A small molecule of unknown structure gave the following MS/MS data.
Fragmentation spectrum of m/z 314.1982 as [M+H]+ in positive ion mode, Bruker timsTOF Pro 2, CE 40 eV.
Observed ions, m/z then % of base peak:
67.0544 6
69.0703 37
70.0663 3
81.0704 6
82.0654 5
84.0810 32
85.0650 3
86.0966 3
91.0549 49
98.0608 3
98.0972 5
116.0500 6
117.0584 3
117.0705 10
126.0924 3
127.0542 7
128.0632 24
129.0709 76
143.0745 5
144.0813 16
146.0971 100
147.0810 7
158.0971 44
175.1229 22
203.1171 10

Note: [M+H]+ assumed; M = 314.1982 - 1.0073 = 313.1909 Da.
Note: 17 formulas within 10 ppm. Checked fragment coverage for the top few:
C14H24FN5O2 -1.5 ppm, 67%
C17H23N5O +2.1 ppm, 100%
C15H28N3O2P -3.2 ppm, 67%
C14H27N5OS -8.6 ppm, 61%
Fragment-based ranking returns C17H23N5O; error = +2.1 ppm, RDBE = 9.
Fragment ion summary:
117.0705 C9H9+, loss of C8H15N5O
91.0549 C7H7+, loss of C10H17N5O; benzyl/tropylium
84.0810 C5H10N+, loss of C12H14N4O
69.0703 C5H9+, loss of C12H15N5O
67.0544 C5H7+, loss of C12H17N5O
Q: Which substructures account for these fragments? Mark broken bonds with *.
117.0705 *CCCc1ccccc1
91.0549 *Cc1ccccc1
84.0810 *NC(C)C1CC1
69.0703 *C(C)C1CC1
Output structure CC(NC(=O)Cn1nnnc1CCCc1ccccc1)C1CC1, formula C17H23N5O.
